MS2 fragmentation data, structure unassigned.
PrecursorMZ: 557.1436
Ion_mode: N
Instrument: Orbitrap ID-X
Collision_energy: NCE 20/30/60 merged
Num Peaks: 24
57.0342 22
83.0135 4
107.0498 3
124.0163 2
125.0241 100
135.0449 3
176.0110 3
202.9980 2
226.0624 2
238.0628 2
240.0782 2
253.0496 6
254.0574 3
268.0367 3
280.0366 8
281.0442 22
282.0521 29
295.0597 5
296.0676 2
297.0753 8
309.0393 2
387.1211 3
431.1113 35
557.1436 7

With [M-H]- as the ion type, we get M = 557.1436 + 1.0073 = 558.1509.
My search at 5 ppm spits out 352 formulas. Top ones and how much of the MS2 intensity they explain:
C22H25F3N6O6S +0.1 ppm, 100%
C28H26N6O3S2 +0.2 ppm, 100%
C30H29F3O3S2 -0.3 ppm, 100%
C24H23FN6O9 -0.3 ppm, 100%
C31H26O10 -3.1 ppm, 100%
Tied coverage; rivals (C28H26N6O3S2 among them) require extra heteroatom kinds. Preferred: C31H26O10, -3.1 ppm, RDBE 19.
Given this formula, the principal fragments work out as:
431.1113 C25H19O7-, loss of C6H6O3
297.0753 C17H13O5-, loss of C14H12O5
295.0597 C17H11O5-, loss of C14H14O5
282.0521 C16H10O5-, loss of C15H15O5
281.0442 C16H9O5-, loss of C15H16O5
280.0366 C16H8O5-, loss of C15H17O5
253.0496 C15H9O4-, loss of C16H16O6
125.0241 C6H5O3-, loss of C25H20O7
57.0342 C3H5O-, loss of C28H20O9
Likely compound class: Pyranoisoflavonoids
The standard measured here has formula C31H26O10 and structure COc1ccc(C2Oc3cc(O)cc(O)c3C(=O)C2c2c(O)cc3c(c2O)CC(O)C(c2ccc(O)cc2)O3)cc1.
